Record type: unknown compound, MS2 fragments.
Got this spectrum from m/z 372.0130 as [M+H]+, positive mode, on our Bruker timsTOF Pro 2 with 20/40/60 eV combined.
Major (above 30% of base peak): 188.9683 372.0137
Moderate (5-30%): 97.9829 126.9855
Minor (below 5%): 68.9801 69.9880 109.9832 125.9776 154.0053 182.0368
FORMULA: C15H14ClNO4S2
SMILES: CC1CN(C(=O)c2ccc(S(C)(=O)=O)s2)c2cccc(Cl)c2O1
